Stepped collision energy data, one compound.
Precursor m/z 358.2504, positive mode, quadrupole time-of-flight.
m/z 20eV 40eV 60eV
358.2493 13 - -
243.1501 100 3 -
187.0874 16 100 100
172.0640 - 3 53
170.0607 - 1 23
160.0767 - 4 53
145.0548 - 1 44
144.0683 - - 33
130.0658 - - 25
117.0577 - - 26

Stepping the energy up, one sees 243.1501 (C15H19N2O+) lose its lead to 187.0874 (C11H11N2O+).
Q: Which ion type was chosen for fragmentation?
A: [M+H]+
Q: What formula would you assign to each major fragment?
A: 243.1501 C15H19N2O+, 187.0874 C11H11N2O+, 172.0640 C10H8N2O+, 170.0607 C11H8NO+, 144.0683 C9H8N2+, 117.0577 C8H7N+
Q: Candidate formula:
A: C21H31N3O2
Q: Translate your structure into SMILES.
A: COc1cccc(-c2nn(C(C)(C)C)cc2CN2CC(C)C(CO)C2)c1
